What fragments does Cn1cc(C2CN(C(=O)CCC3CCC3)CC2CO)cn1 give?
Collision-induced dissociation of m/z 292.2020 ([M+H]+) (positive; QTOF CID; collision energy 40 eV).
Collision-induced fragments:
strong (>30%): 95.061 [C5H7N2+] 121.077 [C7H9N2+] 135.092 [C8H11N2+] 147.092 [C9H11N2+] 153.103 [C8H13N2O+] 182.129 [C9H16N3O+]
medium (5-30%): 77.040 [C6H5+] 82.066 [C5H8N+] 83.061 [C4H7N2+] 94.066 [C6H8N+] 106.066 [C7H8N+] 109.077 [C6H9N2+] 123.080 [C8H11O+] 132.069 [C8H8N2+] 133.076 [C8H9N2+] 164.119 [C9H14N3+] 165.103 [C9H13N2O+]
weak (<5%): 80.050 [C5H6N+] 100.076 [C5H10NO+] 120.082 [C8H10N+]
CCS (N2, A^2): 176.7
